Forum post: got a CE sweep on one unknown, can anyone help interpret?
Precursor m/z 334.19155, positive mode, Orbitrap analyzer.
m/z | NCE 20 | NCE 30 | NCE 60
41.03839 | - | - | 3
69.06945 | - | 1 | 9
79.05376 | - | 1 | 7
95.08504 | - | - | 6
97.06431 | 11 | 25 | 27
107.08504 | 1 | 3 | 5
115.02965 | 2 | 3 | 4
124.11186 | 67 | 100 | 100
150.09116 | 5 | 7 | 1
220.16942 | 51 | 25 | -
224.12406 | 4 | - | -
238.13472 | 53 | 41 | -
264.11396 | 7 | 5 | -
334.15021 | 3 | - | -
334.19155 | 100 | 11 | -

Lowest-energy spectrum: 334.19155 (C18H25FN3O2+) on top. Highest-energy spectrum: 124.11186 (C8H14N+) on top.
{"adduct": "[M+H]+", "fragments": "238.13472 C12H17FN3O+, 220.16942 C14H22NO+, 124.11186 C8H14N+, 97.06431 C6H9O+", "formula": "C18H24FN3O2", "smiles": "CC1(C)CC1C(=O)N1CC2CCCC2(COc2ncc(F)cn2)C1", "name": "2-{[2-(2,2-dimethylcyclopropanecarbonyl)-octahydrocyclopenta[c]pyrrol-3a-yl]methoxy}-5-fluoropyrimidine"}
